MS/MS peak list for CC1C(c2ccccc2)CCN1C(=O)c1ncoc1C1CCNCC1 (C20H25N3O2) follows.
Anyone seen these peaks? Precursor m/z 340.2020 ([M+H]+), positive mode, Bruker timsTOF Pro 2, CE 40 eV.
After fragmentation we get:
106.066;152 117.070;164 133.077;88 134.061;233 145.102;429 150.056;109 151.087;107 161.072;344 162.056;194 162.129;183 179.082;1000 323.176;253
CCS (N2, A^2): 186.0
